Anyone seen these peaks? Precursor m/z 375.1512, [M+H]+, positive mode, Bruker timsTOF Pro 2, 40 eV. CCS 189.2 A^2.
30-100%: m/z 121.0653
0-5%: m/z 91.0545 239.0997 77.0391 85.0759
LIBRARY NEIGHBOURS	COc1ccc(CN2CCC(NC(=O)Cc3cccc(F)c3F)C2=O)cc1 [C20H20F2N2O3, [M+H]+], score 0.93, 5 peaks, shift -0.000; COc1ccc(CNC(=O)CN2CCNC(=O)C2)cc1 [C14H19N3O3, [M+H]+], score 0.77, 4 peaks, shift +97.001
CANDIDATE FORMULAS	C20H20F2N2O3 (-0.7 ppm), C13H20F2N8OS (-2.6 ppm), C13H25F2N2O6P (+5.6 ppm); 103 CHNOPSFCl formulas within 10 ppm
FORMULA	C20H20F2N2O3
PRECURSOR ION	C20H21F2N2O3+
DIAGNOSTIC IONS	121.0653 = methoxybenzyl; 91.0545 = benzyl/tropylium
GROUPS	amide; lactam; methoxy; benzene ring; aryl fluoride
SMILES	c1cc(OC)ccc1CN1CCC(NC(=O)Cc2cc(F)ccc2F)C1=O
NAME	2-(2,5-difluorophenyl)-N-{1-[(4-methoxyphenyl)methyl]-2-oxopyrrolidin-3-yl}acetamide
